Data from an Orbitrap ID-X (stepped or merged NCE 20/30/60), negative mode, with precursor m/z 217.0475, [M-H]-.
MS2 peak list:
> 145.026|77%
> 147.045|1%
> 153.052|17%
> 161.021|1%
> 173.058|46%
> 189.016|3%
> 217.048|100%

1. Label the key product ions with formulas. 173.058 C9H8F3-; 153.052 C9H7F2-; 145.026 C7H4F3-
2. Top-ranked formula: C10H9F3O2
3. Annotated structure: O=C(O)CCc1cccc(C(F)(F)F)c1
